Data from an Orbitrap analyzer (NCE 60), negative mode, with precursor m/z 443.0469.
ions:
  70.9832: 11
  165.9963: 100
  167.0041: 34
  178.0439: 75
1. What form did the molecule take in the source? [M-H]-
2. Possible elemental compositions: C17H15F3N4O3S2 (+0.9 ppm), C20H14F5O4P (-1.8 ppm), C14H14ClFN8O4S (+2.4 ppm), C13H15ClF6N2O6 (+4.3 ppm), C18H24Cl2F2O2S2 (-4.7 ppm); 200 CHNOPSFCl formulas within 5 ppm
3. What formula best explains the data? C17H15F3N4O3S2
4. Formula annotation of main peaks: 165.9963 C7H4NO2S-
5. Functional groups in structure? amide; sulfone; benzene ring; thiophene; trifluoromethyl
6. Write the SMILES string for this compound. Cc1nnc2sc(C(=O)NCc3ccc(S(=O)(=O)C(F)(F)F)cc3)c(N)c2c1C
